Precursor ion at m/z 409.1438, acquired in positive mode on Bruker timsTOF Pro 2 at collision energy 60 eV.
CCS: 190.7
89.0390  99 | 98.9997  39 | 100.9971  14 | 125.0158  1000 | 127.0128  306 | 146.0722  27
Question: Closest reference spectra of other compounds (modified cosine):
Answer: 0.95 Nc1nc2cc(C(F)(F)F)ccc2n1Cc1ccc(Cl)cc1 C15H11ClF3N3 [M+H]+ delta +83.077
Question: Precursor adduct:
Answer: [M+H]+
Question: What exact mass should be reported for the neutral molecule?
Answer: 408.1353
Question: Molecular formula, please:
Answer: C22H21ClN4O2
Question: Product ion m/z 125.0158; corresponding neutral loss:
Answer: C15H16N4O2
Question: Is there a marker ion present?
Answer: 125.0158 = chlorobenzyl
Question: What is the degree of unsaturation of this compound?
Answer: 14
Question: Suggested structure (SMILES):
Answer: Cc1noc(C)c1CCC(=O)Nc1nc2ccccc2n1Cc1ccc(Cl)cc1
